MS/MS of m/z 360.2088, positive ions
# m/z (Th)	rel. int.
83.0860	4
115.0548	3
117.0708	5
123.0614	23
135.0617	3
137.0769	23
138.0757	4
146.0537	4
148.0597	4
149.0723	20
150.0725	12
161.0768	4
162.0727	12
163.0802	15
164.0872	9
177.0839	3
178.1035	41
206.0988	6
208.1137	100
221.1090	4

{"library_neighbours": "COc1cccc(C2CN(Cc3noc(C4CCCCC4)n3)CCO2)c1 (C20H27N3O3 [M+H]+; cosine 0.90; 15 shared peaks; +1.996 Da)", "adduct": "[M+H]+", "candidate_formulas": "C11H28F2N7O2P (+1.4 ppm), C20H26FN3O2 (+1.7 ppm), C18H34NO2PS (-9.1 ppm), C25H26FN (-9.5 ppm); 43 CHNOPSFCl formulas within 10 ppm", "formula": "C20H26FN3O2", "fragments": "208.1137 C12H15FNO+; 178.1035 C11H13FN+; 163.0802 C10H10FN+; 137.0769 C9H10F+; 123.0614 C8H8F+", "smiles": "Cc1cc(C2CN(Cc3noc(C4CCCCC4)n3)CCO2)ccc1F", "instrument": "Bruker timsTOF Pro 2", "collision_energy": "40 eV", "ccs": "197.4"}
